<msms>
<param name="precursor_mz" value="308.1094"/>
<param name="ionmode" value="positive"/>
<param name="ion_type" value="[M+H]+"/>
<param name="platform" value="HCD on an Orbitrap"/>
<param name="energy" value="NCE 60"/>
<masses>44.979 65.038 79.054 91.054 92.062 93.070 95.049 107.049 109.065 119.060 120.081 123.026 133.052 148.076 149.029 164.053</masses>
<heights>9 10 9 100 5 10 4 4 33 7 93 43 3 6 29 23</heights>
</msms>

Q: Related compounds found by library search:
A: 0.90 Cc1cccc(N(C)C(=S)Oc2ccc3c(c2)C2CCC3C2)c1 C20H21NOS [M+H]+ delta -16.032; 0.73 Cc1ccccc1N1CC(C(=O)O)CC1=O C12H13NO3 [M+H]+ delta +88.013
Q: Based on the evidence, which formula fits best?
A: C19H17NOS
Q: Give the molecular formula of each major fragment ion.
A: 149.029 C8H7NS+, 120.081 C8H10N+, 91.054 C7H7+
Q: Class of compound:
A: Benzenoids > Naphthalenes
Q: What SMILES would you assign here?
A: Cc1cccc(N(C)C(=S)Oc2ccc3ccccc3c2)c1
Q: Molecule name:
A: tolnaftate
